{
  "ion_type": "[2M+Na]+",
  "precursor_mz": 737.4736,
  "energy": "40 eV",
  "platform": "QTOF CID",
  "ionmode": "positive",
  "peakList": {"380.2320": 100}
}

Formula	C21H31N3O2
